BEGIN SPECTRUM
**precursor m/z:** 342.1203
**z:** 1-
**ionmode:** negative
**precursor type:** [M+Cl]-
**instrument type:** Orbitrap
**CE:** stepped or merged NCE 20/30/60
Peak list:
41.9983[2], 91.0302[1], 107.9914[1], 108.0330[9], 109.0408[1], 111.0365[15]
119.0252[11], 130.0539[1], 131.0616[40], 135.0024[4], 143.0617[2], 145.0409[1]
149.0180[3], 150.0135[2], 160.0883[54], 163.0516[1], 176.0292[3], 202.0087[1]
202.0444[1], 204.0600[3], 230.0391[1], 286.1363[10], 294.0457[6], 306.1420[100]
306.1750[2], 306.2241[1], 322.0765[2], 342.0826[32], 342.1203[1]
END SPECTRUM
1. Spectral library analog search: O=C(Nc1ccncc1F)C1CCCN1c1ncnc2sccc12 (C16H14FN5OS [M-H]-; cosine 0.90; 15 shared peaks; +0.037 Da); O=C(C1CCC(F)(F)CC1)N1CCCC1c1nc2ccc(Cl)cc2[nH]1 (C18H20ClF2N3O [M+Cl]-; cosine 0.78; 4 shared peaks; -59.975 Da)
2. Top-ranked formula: C16H19F2N3O
3. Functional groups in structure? amide; benzene ring; imidazole
4. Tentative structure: O=C(NCCc1nc2ccccc2[nH]1)C1CCCC(F)(F)C1
